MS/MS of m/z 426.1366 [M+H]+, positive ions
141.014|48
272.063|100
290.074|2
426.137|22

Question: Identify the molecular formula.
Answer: C21H17F2N5O3
Question: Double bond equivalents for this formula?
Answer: 15
Question: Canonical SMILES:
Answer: CC(C)c1cc(=O)nc(-n2nc(-c3ccco3)cc2NC(=O)c2ccc(F)cc2F)[nH]1
Question: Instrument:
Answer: Orbitrap ID-X
Question: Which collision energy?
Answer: NCE 30%
